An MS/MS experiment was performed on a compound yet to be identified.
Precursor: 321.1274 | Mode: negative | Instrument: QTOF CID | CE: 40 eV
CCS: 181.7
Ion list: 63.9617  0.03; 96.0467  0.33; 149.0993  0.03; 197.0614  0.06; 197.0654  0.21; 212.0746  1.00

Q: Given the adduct [M-H]-, what is the neutral mass? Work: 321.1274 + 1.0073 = 322.1347 Da.
10 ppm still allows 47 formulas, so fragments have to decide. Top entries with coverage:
C16H22N2O3S -1.4 ppm, 100%
C10H23N6O2PS +1.8 ppm, 100%
C13H20F2N2O5 +2.0 ppm, 98%
C9H19FN8O2S +3.4 ppm, 100%
C13H23FN2O4S -4.9 ppm, 100%
Fragment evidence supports C16H22N2O3S and C10H23N6O2PS equally; accepted formula C16H22N2O3S at -1.4 ppm with RDBE 7.
Peak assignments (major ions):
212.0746 C10H14NO2S-, loss of C6H7NO
197.0654 C10H13O2S-, loss of C6H8N2O
96.0467 C5H6NO-, loss of C11H15NO2S
Product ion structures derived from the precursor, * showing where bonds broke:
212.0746 *NS(=O)(=O)c1ccc(C(C)(C)C)cc1
197.0654 *S(=O)(=O)c1ccc(C(C)(C)C)cc1
96.0467 *c1oc(C)nc1C
Structure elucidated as Cc1nc(C)c(CNS(=O)(=O)c2ccc(C(C)(C)C)cc2)o1; its formula is C16H22N2O3S.
